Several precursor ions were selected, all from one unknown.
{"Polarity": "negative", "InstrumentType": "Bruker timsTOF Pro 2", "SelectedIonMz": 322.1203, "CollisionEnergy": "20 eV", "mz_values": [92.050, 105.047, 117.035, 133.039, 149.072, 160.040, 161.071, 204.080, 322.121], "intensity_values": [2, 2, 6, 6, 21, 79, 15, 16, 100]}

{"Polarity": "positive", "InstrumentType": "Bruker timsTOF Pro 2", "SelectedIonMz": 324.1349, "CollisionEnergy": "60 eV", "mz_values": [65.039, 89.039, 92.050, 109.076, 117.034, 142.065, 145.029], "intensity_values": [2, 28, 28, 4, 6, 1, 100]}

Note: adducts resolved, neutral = 323.1276 from 322.1203 as [M-H]-, 323.1276 from 324.1349 as [M+H]+.
1. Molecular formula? C18H17N3O3
2. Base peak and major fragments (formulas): from the [M-H]- precursor, 204.080 C10H10N3O2-, 161.071 C9H9N2O-, 160.040 C9H6NO2-, 149.072 C8H9N2O-, 117.035 C8H5O-
3. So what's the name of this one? 3-[(1-benzofuran-3-yl)formamido]-N-[(pyridin-2-yl)methyl]propanamide
4. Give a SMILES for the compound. O=C(CCNC(=O)c1coc2ccccc12)NCc1ccccn1
